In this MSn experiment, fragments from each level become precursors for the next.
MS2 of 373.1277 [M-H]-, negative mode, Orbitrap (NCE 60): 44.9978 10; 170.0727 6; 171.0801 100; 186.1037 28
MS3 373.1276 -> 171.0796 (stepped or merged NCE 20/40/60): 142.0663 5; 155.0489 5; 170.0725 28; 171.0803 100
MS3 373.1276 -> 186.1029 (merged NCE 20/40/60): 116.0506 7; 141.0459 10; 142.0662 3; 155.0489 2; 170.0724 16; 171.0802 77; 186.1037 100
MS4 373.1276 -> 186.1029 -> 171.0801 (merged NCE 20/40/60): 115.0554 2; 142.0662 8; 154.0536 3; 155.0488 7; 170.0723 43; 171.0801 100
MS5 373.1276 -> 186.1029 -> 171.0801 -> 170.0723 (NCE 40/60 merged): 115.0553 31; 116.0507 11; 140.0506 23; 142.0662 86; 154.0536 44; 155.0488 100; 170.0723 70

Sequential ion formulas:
C19H16F3N4O- -(C9H7F3NO)-> C10H9N3-
C19H16F3N4O- -(C8H4F3NO)-> C11H12N3- -(CH3)-> C10H9N3- -(H)-> C10H8N3-
Determine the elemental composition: C19H17F3N4O
2D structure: Cc1nn(C)c(NC(=O)NCc2cc(F)c(F)c(F)c2)c1-c1ccccc1
